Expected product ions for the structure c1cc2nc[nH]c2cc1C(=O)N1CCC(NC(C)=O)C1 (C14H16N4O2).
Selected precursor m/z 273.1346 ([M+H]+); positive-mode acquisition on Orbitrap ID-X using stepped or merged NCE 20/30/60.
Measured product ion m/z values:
70.065 [3]; 90.034 [3]; 111.092 [3]; 117.045 [10]; 129.102 [2]; 135.055 [15]; 145.040 [100]; 145.051 [25]; 273.135 [8]
